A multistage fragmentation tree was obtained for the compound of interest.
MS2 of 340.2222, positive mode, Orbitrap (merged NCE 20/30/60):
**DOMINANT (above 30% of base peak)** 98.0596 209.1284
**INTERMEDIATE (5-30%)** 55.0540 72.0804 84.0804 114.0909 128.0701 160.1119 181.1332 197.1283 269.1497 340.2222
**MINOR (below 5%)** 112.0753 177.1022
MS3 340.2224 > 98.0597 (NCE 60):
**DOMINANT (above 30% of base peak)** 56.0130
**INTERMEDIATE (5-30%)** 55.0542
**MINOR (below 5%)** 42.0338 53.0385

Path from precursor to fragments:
C17H30N3O4+ -(C12H22N2O3)-> C5H8NO+
{"adduct": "[M+H]+", "formula": "C17H29N3O4", "smiles": "CC(C)N(CCC(=O)O)C(=O)C1CCCN(C(=O)N2CCCC2)C1"}
